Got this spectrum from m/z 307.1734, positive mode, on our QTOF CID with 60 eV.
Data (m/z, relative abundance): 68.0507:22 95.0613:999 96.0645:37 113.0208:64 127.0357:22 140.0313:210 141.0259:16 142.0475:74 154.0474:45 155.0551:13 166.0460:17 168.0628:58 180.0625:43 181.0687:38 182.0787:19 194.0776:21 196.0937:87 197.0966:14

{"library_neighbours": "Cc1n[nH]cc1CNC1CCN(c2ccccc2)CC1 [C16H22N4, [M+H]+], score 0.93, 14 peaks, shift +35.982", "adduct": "[M+H]+", "candidate_formulas": "C16H20F2N4 (+1.7 ppm), C13H21F3N4O (-2.0 ppm), C15H25ClF2N2 (-4.3 ppm); 18 CHNOPSFCl formulas within 10 ppm", "formula": "C16H20F2N4", "fragments": "196.0937 C11H12F2N+; 180.0625 C10H8F2N+; 168.0628 C9H8F2N+; 154.0474 C8H6F2N+; 142.0475 C7H6F2N+; 140.0313 C7H4F2N+; 113.0208 C6H3F2+; 95.0613 C5H7N2+", "smiles": "Cc1n[nH]cc1CNCC1CCN(c2ccc(F)c(F)c2)C1", "name": "{[1-(3,4-difluorophenyl)pyrrolidin-3-yl]methyl}[(3-methyl-1H-pyrazol-4-yl)methyl]amine"}
